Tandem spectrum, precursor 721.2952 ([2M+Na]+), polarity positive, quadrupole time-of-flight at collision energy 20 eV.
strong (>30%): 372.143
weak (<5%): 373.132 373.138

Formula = C19H19N5O2
Fragments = 372.143 C19H19N5NaO2+
Rdbe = 13
